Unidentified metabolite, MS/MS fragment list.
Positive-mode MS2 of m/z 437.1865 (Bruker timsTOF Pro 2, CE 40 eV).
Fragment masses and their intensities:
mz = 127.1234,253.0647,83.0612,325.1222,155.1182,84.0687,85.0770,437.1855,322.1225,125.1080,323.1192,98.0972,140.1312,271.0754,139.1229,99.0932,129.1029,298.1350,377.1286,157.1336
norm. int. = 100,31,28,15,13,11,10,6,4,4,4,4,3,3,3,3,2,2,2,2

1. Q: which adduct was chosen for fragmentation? [M+H]+
2. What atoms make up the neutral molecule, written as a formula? C20H28N4O5S
3. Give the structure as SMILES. O=S(=O)(c1cccc(C(=O)Nc2c(C)noc2C)c1)N1CCN(C(CC)CO)CC1
